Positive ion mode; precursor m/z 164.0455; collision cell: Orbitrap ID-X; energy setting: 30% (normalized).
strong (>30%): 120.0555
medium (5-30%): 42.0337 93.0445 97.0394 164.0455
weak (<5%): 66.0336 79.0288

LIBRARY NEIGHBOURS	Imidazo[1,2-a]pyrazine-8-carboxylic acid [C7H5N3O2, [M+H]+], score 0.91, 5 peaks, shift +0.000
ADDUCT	[M+H]+
FORMULA	C7H5N3O2
FRAGMENTS	120.0555 C6H6N3+
SMILES	O=C(O)c1cnc2cccnn12
